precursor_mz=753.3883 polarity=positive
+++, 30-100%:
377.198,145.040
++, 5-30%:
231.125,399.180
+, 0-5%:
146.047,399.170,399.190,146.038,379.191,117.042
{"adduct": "[2M+H]+", "formula": "C22H24N4O2", "name": "1-[4-(1H-1,3-benzodiazole-5-carbonyl)piperazin-1-yl]-4-phenylbutan-1-one", "smiles": "O=C(CCCc1ccccc1)N1CCN(C(=O)c2ccc3[nH]cnc3c2)CC1", "instrument": "Bruker timsTOF Pro 2", "collision_energy": "20/40/60 eV combined", "ccs": "266.6"}
